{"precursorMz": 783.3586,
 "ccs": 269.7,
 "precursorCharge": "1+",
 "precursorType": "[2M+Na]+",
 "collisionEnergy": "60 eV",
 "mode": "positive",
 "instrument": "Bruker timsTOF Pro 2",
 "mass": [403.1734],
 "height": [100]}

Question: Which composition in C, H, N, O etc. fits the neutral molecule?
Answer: C21H24N4O3
